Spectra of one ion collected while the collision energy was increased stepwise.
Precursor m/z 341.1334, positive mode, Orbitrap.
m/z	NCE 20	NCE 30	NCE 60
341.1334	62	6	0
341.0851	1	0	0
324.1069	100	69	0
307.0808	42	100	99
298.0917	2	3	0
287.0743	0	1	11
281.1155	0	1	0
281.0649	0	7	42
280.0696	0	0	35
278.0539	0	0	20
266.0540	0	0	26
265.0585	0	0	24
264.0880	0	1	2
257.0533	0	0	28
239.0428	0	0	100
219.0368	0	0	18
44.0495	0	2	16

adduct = [M+H]+
fragments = 324.1069 C14H13F3N5O+, 307.0808 C14H10F3N4O+, 287.0743 C14H9F2N4O+, 281.0649 C12H8F3N4O+, 280.0696 C13H9F3N3O+, 278.0539 C13H7F3N3O+, 266.0540 C12H7F3N3O+, 44.0495 C2H6N+
formula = C14H15F3N6O
name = Syk Inhibitor II
smiles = NCCNc1ncc(C(N)=O)c(Nc2cccc(C(F)(F)F)c2)n1
